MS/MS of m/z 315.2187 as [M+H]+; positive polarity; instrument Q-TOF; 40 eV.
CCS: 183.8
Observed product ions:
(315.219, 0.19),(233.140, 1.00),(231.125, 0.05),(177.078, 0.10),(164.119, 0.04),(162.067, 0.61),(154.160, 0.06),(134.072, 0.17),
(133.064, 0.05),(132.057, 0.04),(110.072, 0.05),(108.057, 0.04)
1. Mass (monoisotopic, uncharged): 314.2107
2. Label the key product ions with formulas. 233.140 C12H17N4O+, 162.067 C8H8N3O+, 134.072 C7H8N3+
3. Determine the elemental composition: C18H26N4O
4. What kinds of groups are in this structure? amide; pyridine
5. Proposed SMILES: Cc1nnc2ccc(C(=O)N(CC(C)C)C3CCCCC3)cn12
